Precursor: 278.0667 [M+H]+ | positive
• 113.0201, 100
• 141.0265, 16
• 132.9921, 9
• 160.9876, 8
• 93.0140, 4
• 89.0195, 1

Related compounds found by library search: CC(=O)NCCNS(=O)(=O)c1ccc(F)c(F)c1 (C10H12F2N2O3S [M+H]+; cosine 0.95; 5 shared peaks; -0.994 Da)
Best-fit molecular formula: C11H13F2NO3S
Degree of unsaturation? 5
Moieties: amide, sulfone, benzene ring, aryl fluoride
Can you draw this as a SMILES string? CC(=O)NCCCS(=O)(=O)c1ccc(F)c(F)c1
Instrument: Bruker timsTOF Pro 2
Collision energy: 60 eV
CCS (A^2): 156.7
